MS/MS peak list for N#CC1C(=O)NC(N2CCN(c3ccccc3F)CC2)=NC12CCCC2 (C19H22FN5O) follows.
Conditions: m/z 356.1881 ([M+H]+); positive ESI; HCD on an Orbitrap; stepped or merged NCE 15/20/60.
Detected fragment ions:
MZ 356.1875 intensity 100 label C19H23FN5O+
MZ 289.1823 intensity 2 label C16H22FN4+
MZ 245.1391 intensity 2 label C13H17N4O+
MZ 219.1236 intensity 2 label C11H15N4O+
MZ 206.1083 intensity 8 label C11H13FN3+
MZ 181.1131 intensity 4 label C10H14FN2+
MZ 179.0974 intensity 3 label C10H12FN2+
MZ 178.1334 intensity 3 label C10H16N3+
MZ 165.0816 intensity 5 label C9H10FN2+
MZ 162.0708 intensity 6 label C10H9FN+
MZ 138.0707 intensity 15 label C8H9FN+
MZ 122.0395 intensity 4 label C7H5FN+
MZ 112.0864 intensity 4 label C5H10N3+
MZ 109.0755 intensity 2 label C6H9N2+
MZ 108.0803 intensity 3 label C7H10N+
MZ 91.0537 intensity 2 label C7H7+
MZ 86.0708 intensity 4 label C3H8N3+
MZ 84.0803 intensity 31
MZ 70.0647 intensity 2 label C4H8N+
MZ 67.0538 intensity 5 label C5H7+
